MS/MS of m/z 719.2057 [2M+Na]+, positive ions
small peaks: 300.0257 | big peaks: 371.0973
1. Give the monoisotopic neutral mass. 348.1079
2. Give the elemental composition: C16H20N4OS2
3. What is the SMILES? Nc1nc(SCC(=O)NCC2CC2)nc2sc3c(c12)CCCC3
4. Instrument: Bruker timsTOF Pro 2
5. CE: 60 eV
6. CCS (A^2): 255.7
